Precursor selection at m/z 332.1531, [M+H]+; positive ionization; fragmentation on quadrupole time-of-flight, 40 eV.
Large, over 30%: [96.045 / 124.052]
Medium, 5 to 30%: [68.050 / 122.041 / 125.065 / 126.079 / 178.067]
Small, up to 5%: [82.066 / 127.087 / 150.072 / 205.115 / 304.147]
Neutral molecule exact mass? 331.1445. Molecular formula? C16H18FN5O2. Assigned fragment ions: 205.115 C12H14FN2+, 178.067 C10H9FNO+, 150.072 C9H9FN+, 127.087 C6H11N2O+, 125.065 C7H8FN+, 122.041 C7H5FN+, 82.066 C5H8N+, 68.050 C4H6N+. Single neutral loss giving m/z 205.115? C4H5N3O2. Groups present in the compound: amide, lactam, benzene ring, aryl fluoride. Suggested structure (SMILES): CN(C(=O)Cc1cnnn1C)C1CCN(c2ccccc2F)C1=O.
